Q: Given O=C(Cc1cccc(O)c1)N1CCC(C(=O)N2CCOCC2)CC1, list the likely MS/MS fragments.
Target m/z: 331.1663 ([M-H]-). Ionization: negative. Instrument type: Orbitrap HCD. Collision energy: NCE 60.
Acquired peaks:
{"ions": [[107.0498, 14], [128.0711, 100], [133.0290, 39], [244.0986, 10]]}
